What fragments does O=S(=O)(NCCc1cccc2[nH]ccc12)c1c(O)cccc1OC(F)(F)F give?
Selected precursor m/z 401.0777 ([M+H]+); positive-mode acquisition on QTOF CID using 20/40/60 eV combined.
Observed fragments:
# S 30-100%
144.081
# M 5-30%
117.068, 143.073 [C10H9N+]
# W 0-5%
115.055 [C9H7+], 127.055
CCS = 185.2
